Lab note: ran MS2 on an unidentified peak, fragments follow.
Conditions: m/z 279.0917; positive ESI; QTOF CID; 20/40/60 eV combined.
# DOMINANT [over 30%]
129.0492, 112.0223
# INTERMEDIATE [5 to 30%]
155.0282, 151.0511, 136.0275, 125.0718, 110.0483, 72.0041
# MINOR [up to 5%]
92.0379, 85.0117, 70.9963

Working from [M+H]+: M = 279.0917 - 1.0073 = 278.0844 Da.
Formula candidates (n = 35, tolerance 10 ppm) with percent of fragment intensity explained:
C9H15FN4O3S -1.7 ppm, 100%
C12H14N4O2S +2.4 ppm, 100%
C7H15ClN8S +5.5 ppm, 100%
NOTE: C12H14N4O2S and C7H15ClN8S tie on coverage -> reporting C12H14N4O2S (+2.4 ppm, RDBE 8)
My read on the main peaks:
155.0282 C6H7N2OS+, loss of C6H8N2O
151.0511 C7H7N2O2+, loss of C5H8N2S
129.0492 C5H9N2S+, loss of C7H6N2O2
125.0718 C6H9N2O+, loss of C6H6N2OS
112.0223 C5H6NS+, loss of C7H9N3O2
Annotation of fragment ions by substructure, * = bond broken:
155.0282 *C(=O)NCc1nc(C)cs1
151.0511 *C(=O)Nc1cccnc1OC
129.0492 *NCc1nc(C)cs1
125.0718 *Nc1cccnc1OC
Result: 1-(2-methoxypyridin-3-yl)-3-[(4-methyl-1,3-thiazol-2-yl)methyl]urea | C12H14N4O2S | COc1ncccc1NC(=O)NCc1nc(C)cs1
